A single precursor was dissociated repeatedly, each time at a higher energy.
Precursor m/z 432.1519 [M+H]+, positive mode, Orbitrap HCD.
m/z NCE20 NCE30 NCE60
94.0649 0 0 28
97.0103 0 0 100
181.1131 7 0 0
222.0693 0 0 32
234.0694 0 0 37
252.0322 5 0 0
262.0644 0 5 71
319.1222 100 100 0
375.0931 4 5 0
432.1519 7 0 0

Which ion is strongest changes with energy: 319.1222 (C15H19N4O2S+) at the low end, 97.0103 (C5H5S+) at the high end.
- Note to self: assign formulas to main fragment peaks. 319.1222 C15H19N4O2S+, 262.0644 C12H12N3O2S+, 234.0694 C11H12N3OS+, 222.0693 C10H12N3OS+, 97.0103 C5H5S+, 94.0649 C6H8N+
- Neutral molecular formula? C20H25N5O2S2
- In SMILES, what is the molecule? c1cc(SCC(=O)NCc2cccs2)nnc1N1CCCC(C(=O)NC2CC2)C1
- Structure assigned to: N-CYCLOPROPYL-1-{6-[({[(THIOPHEN-2-YL)METHYL]CARBAMOYL}METHYL)SULFANYL]PYRIDAZIN-3-YL}PIPERIDINE-3-CARBOXAMIDE
